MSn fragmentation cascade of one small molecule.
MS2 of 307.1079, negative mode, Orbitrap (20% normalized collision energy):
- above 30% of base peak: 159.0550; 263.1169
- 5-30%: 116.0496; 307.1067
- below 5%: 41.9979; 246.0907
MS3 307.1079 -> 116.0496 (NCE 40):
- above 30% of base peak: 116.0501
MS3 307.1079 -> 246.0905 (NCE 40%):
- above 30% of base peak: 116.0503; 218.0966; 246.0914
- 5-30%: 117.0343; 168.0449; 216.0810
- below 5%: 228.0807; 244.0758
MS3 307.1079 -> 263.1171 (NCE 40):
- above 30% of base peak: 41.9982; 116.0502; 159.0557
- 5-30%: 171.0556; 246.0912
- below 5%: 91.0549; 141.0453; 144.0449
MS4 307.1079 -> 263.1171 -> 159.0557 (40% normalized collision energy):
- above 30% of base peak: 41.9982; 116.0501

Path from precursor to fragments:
C18H15N2O3- -(C10H9NO3)-> C8H6N-
C18H15N2O3- -(CH3NO2)-> C17H12NO-
C18H15N2O3- -(CO2)-> C17H15N2O- -(C8H8)-> C9H7N2O-
adduct	[M-H]-
formula	C18H16N2O3
smiles	O=C(NC(Cc1ccccc1)C(=O)O)c1cc2ccccc2[nH]1
name	1H-indole-2-carboxylic acid L-phenylalanine
